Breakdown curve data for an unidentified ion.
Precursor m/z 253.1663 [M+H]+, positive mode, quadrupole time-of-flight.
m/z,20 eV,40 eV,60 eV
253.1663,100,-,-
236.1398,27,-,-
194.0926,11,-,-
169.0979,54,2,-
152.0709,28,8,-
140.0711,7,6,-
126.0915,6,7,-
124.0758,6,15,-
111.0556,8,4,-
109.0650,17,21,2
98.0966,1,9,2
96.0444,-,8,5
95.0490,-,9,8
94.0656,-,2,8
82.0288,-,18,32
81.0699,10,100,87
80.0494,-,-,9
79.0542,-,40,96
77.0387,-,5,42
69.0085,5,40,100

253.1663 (C12H21N4O2+) rules the low-energy spectrum, and 69.0085 (C2HN2O+) rules the high-energy one.
1. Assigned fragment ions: 236.1398 C12H18N3O2+, 194.0926 C9H12N3O2+, 124.0758 C7H10NO+, 109.0650 C7H9O+, 82.0288 C4H4NO+, 81.0699 C6H9+, 79.0542 C6H7+, 77.0387 C6H5+
2. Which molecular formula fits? C12H20N4O2
3. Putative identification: 6-methyl-1-[3-(propan-2-yl)-1,2,4-oxadiazol-5-yl]piperidine-3-carboxamide
4. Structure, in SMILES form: CC(C)c1noc(N2CC(C(N)=O)CCC2C)n1
